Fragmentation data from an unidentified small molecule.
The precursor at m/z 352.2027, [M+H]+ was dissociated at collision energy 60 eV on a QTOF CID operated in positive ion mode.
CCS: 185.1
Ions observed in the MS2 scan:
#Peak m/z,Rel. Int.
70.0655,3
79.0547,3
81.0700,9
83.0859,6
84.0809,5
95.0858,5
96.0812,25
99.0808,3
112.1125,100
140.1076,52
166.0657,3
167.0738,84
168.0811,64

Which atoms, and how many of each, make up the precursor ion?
C21H26N3O2+
Calculated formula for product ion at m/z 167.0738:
C12H9N+
Based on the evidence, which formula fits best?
C21H25N3O2
Total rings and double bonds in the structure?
11
Which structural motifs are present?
amide; lactam; benzene ring; pyridine
Translate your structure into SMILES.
O=C(CN1CCCCCCC1=O)NC(c1ccccc1)c1ccccn1
Assigned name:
2-(2-oxoazocan-1-yl)-N-[phenyl(pyridin-2-yl)methyl]acetamide
